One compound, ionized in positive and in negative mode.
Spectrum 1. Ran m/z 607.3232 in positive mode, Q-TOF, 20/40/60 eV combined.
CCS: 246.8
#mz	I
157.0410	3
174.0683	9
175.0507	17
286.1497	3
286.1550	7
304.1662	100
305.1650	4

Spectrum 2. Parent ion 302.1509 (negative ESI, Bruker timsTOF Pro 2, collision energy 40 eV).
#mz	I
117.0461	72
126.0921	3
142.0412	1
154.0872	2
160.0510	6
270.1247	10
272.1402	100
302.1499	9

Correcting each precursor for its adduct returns 303.1580 from 607.3232 as [2M+H]+, 303.1582 from 302.1509 as [M-H]-.
- Provide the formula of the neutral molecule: C16H21N3O3
- Assign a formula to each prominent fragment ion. from the [2M+H]+ precursor, 304.1662 C16H22N3O3+, 286.1550 C16H20N3O2+, 175.0507 C9H7N2O2+, 157.0410 C9H5N2O+
- Which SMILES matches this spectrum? O=C(NC1CCC(CO)CC1)c1cccc2[nH]c(CO)nc12
- Common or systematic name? 2-(hydroxymethyl)-N-[(1s,4s)-4-(hydroxymethyl)cyclohexyl]-1H-1,3-benzodiazole-4-carboxamide
